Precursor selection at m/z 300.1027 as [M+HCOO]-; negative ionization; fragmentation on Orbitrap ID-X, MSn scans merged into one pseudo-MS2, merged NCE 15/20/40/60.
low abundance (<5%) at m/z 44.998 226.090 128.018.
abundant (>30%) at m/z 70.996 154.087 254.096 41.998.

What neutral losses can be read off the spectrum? CH2O2 (formic acid from the adduct) to 254.096
Assigned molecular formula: C11H17N3O2S
Q: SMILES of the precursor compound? Cc1nnsc1C(=O)NCC1(O)CCCCC1
